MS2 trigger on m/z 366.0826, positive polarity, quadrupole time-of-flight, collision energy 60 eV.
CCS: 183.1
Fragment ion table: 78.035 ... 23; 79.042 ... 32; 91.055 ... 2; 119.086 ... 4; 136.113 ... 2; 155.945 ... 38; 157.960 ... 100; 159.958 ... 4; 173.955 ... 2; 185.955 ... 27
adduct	[M+H]+
formula	C16H20BrN3O2
smiles	c1cc(Br)cn(Cc2nc(C3CC(C)CC(C)C3)no2)c1=O
